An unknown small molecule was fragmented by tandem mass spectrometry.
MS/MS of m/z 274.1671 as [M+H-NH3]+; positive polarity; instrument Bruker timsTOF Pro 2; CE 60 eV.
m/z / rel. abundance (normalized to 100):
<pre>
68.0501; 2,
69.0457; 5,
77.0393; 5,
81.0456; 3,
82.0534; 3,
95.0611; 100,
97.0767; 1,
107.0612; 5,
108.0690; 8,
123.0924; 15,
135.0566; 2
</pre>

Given [M+H-NH3]+, one obtains M = 274.1671 + 16.0193 = 290.1864 Da.
At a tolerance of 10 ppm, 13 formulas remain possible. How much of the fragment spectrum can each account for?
C11H23FN6O2 -1.0 ppm, 99%
C12H27N4O2P -2.7 ppm, 99%
C14H22N6O +3.0 ppm, 100%
C11H26N6OS -8.6 ppm, 99%
Tie-break: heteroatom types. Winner C14H22N6O (+3.0 ppm, RDBE 7); runner-up C11H23FN6O2 needs more element kinds.
Candidate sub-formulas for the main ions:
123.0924 C7H11N2+, loss of C7H9N3O
108.0690 C6H8N2+, loss of C8H12N3O
107.0612 C6H7N2+, loss of C8H13N3O
95.0611 C5H7N2+, loss of C9H13N3O
82.0534 C4H6N2+, loss of C10H14N3O
81.0456 C4H5N2+, loss of C10H15N3O
69.0457 C3H5N2+, loss of C11H15N3O
Which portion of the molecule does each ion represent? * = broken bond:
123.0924 *C(C)c1nccn1CC
95.0611 *c1nccn1CC
82.0534 *Cn1ccnc1*
81.0456 *Cn1ccnc1*
Output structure CCn1ccnc1C(C)NC(=O)c1cc(C(C)(C)N)n[nH]1, formula C14H22N6O.
